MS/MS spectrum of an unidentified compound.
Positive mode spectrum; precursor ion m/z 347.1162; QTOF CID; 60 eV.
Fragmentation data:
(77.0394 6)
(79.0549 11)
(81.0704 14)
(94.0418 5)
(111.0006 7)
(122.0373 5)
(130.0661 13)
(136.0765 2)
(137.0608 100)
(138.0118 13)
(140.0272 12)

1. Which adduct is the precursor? [M+H]+
2. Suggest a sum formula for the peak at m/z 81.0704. C6H9+
3. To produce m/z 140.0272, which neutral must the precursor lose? C11H13NO3
4. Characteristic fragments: 77.0394 = phenyl
5. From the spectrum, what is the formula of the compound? C18H19ClN2O3
6. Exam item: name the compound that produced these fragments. N-[1-(2-chlorophenyl)-2-oxopyrrolidin-3-yl]-5-ethyl-4-methylfuran-2-carboxamide
7. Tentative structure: CCc1oc(C(=O)NC2CCN(c3ccccc3Cl)C2=O)cc1C
